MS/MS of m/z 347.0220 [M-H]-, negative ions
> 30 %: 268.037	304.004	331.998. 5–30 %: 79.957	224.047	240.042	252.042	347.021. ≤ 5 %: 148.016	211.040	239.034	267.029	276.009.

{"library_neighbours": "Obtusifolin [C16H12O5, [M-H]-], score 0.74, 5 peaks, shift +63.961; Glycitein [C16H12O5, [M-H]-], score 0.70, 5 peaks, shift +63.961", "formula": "C16H12O7S", "fragments": "331.998 C15H8O7S-; 304.004 C14H8O6S-; 252.042 C15H8O4-; 224.047 C14H8O3-; 79.957 O3S-", "neutral_losses": "CH3 (a methyl radical) to 331.998", "groups": "phenol, methoxy, sulfonic acid, benzene ring", "smiles": "O=S(=O)(O)c1cc(-c2coc3cc(O)ccc3c2=O)ccc1OC", "instrument": "Orbitrap ID-X", "collision_energy": "NCE 45"}
